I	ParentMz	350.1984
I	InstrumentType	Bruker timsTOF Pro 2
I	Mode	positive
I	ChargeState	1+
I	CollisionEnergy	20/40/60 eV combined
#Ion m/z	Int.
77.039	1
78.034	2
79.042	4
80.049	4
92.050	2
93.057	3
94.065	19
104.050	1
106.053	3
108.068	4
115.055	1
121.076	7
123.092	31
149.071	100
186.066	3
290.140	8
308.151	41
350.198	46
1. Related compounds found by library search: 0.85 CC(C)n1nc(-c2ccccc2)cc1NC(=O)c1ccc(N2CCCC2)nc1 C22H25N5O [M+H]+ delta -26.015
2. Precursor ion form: [M+H]+
3. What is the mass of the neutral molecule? 349.1903
4. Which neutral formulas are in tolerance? C17H32FNOS2 (+0.5 ppm), C20H23N5O (+2.5 ppm), C20H31NS2 (+3.8 ppm); 27 CHNOPSFCl formulas within 10 ppm
5. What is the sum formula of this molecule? C20H23N5O
6. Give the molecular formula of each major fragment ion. 308.151 C17H18N5O+, 290.140 C17H16N5+, 149.071 C8H9N2O+, 123.092 C7H11N2+, 94.065 C6H8N+
7. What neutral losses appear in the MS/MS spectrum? C3H6 (propene) to 308.151
8. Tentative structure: CC(C)n1nc(-c2ccccc2)cc1NC(=O)c1ccc(N(C)C)nc1
